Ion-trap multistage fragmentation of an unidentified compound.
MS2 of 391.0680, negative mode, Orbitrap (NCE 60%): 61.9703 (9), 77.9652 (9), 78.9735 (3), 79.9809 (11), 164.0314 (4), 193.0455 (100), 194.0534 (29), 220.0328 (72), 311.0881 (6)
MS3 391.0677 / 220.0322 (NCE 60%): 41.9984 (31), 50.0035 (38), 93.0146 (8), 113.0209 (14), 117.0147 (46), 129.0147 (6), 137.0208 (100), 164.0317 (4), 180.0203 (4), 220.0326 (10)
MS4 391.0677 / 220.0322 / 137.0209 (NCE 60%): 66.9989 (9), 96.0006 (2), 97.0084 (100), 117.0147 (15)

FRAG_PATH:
C17H13F2N4O3S-, minus C7H9NO2S gives C10H4F2N3O-
What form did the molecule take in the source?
[M-H]-
Best-fit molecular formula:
C17H14F2N4O3S
Proposed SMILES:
NS(=O)(=O)Cc1ccc(C(=O)Nc2cc(-c3cc(F)cc(F)c3)[nH]n2)cc1
